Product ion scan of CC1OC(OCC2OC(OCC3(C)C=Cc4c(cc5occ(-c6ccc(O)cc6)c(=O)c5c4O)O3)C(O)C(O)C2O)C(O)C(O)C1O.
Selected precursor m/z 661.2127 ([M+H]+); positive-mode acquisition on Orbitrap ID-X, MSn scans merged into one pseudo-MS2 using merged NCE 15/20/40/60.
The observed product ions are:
strong (>30%): 283.0603 [C16H11O5+] 353.1020 [C20H17O6+]
medium (5-30%): 85.0283 [C4H5O2+] 121.0284 [C7H5O2+] 165.0183 307.0967 [C19H15O4+] 325.1072 [C19H17O5+] 335.0914 [C20H15O5+] 515.1550 [C26H27O11+]
weak (<5%): 55.0179 [C3H3O+] 71.0491 [C4H7O+] 123.0077 [C6H3O3+] 137.0233 [C7H5O3+] 255.0651 [C15H11O4+] 317.0809 [C20H13O4+]
